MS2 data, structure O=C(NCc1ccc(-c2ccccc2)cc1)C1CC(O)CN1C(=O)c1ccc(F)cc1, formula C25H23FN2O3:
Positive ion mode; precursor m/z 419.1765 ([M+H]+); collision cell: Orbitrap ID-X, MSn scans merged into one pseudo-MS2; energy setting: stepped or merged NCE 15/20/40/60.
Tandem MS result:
75.023;37 | 113.040;27
123.024;100 | 123.035;21
165.070;9 | 167.085;25
208.077;37 | 236.072;48
